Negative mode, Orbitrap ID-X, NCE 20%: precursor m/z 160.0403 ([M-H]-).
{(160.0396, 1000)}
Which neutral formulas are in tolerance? C9H7NO2 (-0.6 ppm), C4H8ClN5 (+4.7 ppm). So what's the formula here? C9H7NO2.
